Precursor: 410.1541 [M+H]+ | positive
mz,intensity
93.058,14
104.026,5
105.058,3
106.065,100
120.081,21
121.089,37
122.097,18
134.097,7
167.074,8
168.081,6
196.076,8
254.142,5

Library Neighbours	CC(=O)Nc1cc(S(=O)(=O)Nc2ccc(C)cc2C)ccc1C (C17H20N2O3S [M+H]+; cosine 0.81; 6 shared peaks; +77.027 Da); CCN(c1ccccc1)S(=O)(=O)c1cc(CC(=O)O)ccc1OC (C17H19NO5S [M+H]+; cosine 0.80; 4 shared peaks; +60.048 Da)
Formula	C22H23N3O3S
Fragments	121.089 C8H11N+, 120.081 C8H10N+, 106.065 C7H8N+
Name	N-[2-methyl-2-(pyridin-4-yl)propyl]-4-(phenylsulfamoyl)benzamide
Smiles	n1ccc(C(C)(C)CNC(=O)c2ccc(S(=O)(=O)Nc3ccccc3)cc2)cc1
Instrument	Bruker timsTOF Pro 2
Collision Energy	60 eV
Ccs	206.2
